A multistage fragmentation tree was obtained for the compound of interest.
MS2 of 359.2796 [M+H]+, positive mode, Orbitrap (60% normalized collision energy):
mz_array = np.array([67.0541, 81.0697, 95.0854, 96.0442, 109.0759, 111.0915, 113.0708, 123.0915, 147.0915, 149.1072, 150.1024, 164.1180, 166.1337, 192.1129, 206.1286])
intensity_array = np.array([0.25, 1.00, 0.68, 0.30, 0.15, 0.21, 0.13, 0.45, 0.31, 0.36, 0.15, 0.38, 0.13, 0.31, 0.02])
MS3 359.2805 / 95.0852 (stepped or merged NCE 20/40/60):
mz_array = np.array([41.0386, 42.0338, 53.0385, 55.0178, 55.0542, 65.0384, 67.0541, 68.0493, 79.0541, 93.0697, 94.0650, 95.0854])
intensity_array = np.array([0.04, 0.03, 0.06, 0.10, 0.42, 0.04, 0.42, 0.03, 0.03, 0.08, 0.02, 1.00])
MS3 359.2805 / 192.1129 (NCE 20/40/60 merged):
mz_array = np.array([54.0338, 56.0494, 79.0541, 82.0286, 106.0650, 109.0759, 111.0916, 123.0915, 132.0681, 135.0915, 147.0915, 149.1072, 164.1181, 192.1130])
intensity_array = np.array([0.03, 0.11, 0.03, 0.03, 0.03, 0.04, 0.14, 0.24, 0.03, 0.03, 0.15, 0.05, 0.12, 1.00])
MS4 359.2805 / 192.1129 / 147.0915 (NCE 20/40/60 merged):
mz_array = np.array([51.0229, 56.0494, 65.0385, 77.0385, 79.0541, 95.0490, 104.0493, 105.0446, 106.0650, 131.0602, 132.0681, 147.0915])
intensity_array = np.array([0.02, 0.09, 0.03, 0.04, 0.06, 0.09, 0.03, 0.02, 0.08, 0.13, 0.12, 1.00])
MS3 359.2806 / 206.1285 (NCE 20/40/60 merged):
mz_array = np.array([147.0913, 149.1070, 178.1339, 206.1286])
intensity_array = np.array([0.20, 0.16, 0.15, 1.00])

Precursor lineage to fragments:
C21H35N4O+, minus C14H24N4O gives C7H11+
C21H35N4O+, minus C11H21N gives C10H14N3O+, minus CH3NO gives C9H11N2+
C21H35N4O+, minus C10H19N gives C11H16N3O+
- Anyone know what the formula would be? C21H34N4O
- Give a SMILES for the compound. Cc1nn(C)c(C)c1C1C(NC2CCC3(CCCC3)CC2)CC(=O)N1C
